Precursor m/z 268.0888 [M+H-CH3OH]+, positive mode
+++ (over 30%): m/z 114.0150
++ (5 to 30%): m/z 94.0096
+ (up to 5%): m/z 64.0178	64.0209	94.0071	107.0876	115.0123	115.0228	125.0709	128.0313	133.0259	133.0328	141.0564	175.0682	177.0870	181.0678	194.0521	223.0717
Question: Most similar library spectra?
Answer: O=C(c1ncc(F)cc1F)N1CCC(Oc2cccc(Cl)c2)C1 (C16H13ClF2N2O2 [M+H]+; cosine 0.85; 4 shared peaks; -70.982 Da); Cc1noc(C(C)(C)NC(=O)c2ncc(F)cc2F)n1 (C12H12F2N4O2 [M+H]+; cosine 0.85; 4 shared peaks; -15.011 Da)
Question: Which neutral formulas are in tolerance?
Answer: C13H15F2N3O3 (-1.4 ppm), C16H14FN3O2 (+2.5 ppm), C11H20F2NO4P (-6.9 ppm), C11H17N5O3S (+8.5 ppm); 32 CHNOPSFCl formulas within 10 ppm
Question: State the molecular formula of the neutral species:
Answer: C13H15F2N3O3
Question: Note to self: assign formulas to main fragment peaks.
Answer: 114.0150 C5H2F2N+
Question: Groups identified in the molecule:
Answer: amide, methoxy, pyridine, pyrrolidine, aryl fluoride
Question: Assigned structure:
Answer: C1CCN(C(=O)c2ncc(F)cc2F)C1(COC)C(N)=O
Question: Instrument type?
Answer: Bruker timsTOF Pro 2
Question: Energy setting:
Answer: 60 eV
Question: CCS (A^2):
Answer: 151.8
